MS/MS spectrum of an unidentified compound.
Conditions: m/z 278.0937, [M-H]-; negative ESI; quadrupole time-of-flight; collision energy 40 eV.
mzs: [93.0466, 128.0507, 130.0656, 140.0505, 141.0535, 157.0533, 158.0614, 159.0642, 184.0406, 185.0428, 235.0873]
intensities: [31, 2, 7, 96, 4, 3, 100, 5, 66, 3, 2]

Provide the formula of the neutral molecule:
C16H13N3O2
Please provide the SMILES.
Cc1c(C(=O)Nc2ccncc2)c(O)nc2ccccc12
